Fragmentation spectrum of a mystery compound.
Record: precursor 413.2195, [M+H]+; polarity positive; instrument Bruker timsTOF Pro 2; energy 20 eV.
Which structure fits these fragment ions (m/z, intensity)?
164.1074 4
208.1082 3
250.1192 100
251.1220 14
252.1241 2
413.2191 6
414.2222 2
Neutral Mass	412.2111
Precursor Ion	C22H29N4O4+
Fragments	250.1192 C12H16N3O3+, 164.1074 C10H14NO+
Formula	C22H28N4O4
Rdbe	11
Groups	amide, methoxy, benzene ring, morpholine, pyrimidine
Smiles	COc1ccc2c(c1)CCCN2C(=O)CCc1c(C)nc(N2CCOCC2)[nH]c1=O
